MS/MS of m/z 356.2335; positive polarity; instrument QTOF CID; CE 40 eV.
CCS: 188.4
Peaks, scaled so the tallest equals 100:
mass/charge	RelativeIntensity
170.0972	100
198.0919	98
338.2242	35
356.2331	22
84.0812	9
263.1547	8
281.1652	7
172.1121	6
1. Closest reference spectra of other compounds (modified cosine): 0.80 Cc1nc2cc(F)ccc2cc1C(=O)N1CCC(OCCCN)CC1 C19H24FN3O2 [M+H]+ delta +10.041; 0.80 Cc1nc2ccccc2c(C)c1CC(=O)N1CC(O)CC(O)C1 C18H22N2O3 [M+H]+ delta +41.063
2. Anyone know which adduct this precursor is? [M+H]+
3. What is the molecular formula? C21H29N3O2
4. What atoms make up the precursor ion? C21H30N3O2+
5. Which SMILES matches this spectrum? c1cccc2nc(C)c(CC(=O)N3CCC(OCCCN)CC3)c(C)c12
